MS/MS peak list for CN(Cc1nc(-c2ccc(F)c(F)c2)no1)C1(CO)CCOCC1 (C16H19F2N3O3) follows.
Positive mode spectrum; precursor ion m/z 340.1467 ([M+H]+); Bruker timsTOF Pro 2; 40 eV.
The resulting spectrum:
• peak 79.0550 / 0.115
• peak 85.0655 / 0.051 = C5H9O+
• peak 97.0654 / 0.669 = C6H9O+
• peak 113.0199 / 0.043 = C6H3F2+
• peak 114.0922 / 0.055 = C6H12NO+
• peak 115.0764 / 0.090 = C6H11O2+
• peak 140.0310 / 0.050
• peak 155.0426 / 1.000 = C7H5F2N2+
• peak 158.1187 / 0.229 = C8H16NO2+
• peak 167.0426 / 0.191 = C8H5F2N2+
• peak 183.0378 / 0.310 = C8H5F2N2O+
